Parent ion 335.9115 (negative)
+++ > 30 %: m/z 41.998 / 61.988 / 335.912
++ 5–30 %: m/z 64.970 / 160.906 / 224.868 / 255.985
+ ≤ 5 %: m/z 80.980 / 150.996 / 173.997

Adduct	[M-H]-
Formula	C8H8BrN3O3S2
Rdbe	6
Smiles	Cc1noc(CNS(=O)(=O)c2ccc(Br)s2)n1
Instrument	Orbitrap ID-X
Collision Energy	NCE 20%
